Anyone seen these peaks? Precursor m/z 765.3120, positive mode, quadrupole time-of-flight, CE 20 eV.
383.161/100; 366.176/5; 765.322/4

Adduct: [2M+H]+
Neutral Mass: 382.1529
Formula: C21H22N2O5
Fragments: 383.161 C21H23N2O5+
